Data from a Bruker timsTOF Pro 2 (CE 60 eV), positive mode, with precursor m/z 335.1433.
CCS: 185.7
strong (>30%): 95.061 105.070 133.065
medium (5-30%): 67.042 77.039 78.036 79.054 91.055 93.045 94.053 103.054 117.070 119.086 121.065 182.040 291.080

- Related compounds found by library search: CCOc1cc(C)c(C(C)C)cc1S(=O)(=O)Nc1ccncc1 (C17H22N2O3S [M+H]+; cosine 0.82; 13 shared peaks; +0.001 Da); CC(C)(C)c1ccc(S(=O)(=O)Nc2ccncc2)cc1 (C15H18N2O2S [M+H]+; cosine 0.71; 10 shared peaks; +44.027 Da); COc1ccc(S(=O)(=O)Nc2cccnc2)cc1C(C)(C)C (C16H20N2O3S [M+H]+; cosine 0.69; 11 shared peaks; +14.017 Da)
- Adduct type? [M+H]+
- Neutral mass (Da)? 334.1351
- Formulas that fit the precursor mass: C17H22N2O3S (+2.7 ppm), C11H24F2N2O5S (-4.1 ppm), C13H26F3O2PS (+5.1 ppm); 62 CHNOPSFCl formulas within 10 ppm
- Give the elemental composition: C17H22N2O3S
- What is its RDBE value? 8
- Any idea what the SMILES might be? CCOc1ccc(C(C)(C)C)cc1S(=O)(=O)Nc1ccncc1
